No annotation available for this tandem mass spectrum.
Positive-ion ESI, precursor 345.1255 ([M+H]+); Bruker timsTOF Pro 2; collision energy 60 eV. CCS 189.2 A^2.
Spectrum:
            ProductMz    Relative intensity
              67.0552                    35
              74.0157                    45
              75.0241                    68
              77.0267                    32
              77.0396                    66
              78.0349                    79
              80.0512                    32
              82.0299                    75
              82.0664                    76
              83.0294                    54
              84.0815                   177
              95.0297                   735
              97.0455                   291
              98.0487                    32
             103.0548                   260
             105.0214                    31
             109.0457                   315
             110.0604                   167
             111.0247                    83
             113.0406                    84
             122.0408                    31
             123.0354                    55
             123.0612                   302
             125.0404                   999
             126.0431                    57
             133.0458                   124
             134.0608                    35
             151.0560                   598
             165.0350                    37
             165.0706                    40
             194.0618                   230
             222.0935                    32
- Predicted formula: C18H17FN2O4
- Please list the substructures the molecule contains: carboxylic acid, amide, benzene ring, pyridine, piperidine, aryl fluoride
- Can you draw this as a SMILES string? O=C(O)c1ccc(C(=O)N2CCC(Oc3ccc(F)cc3)CC2)cn1
